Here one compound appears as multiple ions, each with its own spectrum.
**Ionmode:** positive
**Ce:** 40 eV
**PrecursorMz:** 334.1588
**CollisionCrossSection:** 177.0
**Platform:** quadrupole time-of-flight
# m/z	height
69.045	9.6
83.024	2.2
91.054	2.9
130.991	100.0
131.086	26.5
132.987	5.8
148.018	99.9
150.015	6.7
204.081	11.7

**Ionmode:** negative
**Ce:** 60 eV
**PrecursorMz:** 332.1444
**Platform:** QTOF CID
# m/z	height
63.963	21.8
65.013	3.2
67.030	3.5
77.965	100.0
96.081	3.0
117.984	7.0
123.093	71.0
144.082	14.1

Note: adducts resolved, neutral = 333.1515 from 334.1588 as [M+H]+; 333.1517 from 332.1444 as [M-H]-.
1. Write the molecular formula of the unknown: C17H23N3O2S
2. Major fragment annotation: from the [M+H]+ precursor, 131.086 C10H11+, 130.991 C3H3N2O2S+, 69.045 C3H5N2+
3. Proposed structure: c1c(S(=O)(=O)NC2CCc3cc(C)ccc32)cnn1CC(C)C
